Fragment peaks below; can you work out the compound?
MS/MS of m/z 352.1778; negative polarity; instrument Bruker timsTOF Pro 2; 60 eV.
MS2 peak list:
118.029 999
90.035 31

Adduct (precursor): [M-H]-. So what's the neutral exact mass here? 353.1852. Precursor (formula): C19H22N5O2-. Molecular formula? C19H23N5O2. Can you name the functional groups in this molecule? methoxy; tertiary amine; nitrile; benzene ring; pyrrolidine. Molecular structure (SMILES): COC1CC(c2nc(C3CC3)n[nH]2)N(CCOc2cccc(C#N)c2)C1.
